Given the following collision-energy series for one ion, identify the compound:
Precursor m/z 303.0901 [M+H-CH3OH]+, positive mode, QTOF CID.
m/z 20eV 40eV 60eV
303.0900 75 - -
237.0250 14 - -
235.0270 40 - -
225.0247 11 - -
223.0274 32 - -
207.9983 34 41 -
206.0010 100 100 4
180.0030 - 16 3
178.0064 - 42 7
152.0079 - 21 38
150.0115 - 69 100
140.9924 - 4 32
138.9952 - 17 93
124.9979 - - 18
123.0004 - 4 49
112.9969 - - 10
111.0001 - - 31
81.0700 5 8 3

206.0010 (C10H5ClNO2+) rules the low-energy spectrum, and 150.0115 (C8H5ClN+) rules the high-energy one.
FORMULA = C17H19ClN2O3
SMILES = COC1CCCC1CNC(=O)c1ncoc1-c1ccccc1Cl
NAME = 5-(2-chlorophenyl)-N-[(2-methoxycyclopentyl)methyl]-1,3-oxazole-4-carboxamide
